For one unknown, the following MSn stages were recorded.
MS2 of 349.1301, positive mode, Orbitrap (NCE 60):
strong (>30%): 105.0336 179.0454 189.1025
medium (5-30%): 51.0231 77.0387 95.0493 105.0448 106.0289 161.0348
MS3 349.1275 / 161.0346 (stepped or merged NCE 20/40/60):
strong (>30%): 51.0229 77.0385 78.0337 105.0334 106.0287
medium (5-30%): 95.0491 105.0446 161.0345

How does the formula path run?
C19H17N4O3+, minus C11H12N2O gives C8H5N2O2+
{"adduct": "[M+H]+", "formula": "C19H16N4O3", "smiles": "Cc1nc(-c2cccc(NC(=O)c3cc(-c4ccco4)[nH]n3)c2)oc1C"}
